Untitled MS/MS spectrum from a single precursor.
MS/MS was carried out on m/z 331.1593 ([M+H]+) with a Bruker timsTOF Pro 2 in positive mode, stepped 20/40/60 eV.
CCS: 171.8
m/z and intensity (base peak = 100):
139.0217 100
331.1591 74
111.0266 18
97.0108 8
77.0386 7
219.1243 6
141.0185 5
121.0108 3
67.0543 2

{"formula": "C17H22N4OS", "groups": "amide; aniline nitrogen; thiophene", "smiles": "n1nc(N2CCCN(C(=O)c3sccc3CC)CC2)ccc1C"}
